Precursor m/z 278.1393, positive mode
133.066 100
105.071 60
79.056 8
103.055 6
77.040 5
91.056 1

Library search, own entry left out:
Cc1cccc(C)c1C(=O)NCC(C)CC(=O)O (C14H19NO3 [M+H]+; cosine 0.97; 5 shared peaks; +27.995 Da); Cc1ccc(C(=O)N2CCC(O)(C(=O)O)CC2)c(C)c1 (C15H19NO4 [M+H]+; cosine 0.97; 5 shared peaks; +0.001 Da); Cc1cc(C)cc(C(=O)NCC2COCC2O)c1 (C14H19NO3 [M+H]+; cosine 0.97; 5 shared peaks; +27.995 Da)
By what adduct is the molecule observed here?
[M+H]+
Neutral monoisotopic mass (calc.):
277.1314
Which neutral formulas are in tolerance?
C15H19NO4 (+2.2 ppm), C10H19F4NO3 (+6.9 ppm), C16H20FNS (+7.1 ppm); 16 CHNOPSFCl formulas within 10 ppm
Top-ranked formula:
C15H19NO4
Which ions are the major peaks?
133.066 C9H9O+; 105.071 C8H9+; 103.055 C8H7+; 79.056 C6H7+; 77.040 C6H5+
Diagnostic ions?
77.040 = phenyl
Report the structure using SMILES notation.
Cc1ccc(C(=O)N2CCC(O)(C(=O)O)CC2)cc1C
Instrument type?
Bruker timsTOF Pro 2
Collision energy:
40 eV
Collision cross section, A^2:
166.9
